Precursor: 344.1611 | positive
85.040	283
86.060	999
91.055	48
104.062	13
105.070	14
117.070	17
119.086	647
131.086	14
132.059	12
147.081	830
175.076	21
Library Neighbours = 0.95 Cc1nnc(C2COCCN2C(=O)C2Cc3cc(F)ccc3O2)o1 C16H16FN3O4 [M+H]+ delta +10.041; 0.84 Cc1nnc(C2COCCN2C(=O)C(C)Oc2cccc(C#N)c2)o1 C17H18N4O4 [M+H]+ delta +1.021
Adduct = [M+H]+
Formula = C18H21N3O4
Fragments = 147.081 C10H11O+; 119.086 C9H11+; 86.060 C4H8NO+
Diagnostic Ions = 91.055 = benzyl/tropylium
Smiles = Cc1nnc(C2COCCN2C(=O)C2Cc3cc(C)c(C)cc3O2)o1
Instrument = Bruker timsTOF Pro 2
Collision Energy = 40 eV
Ccs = 177.8
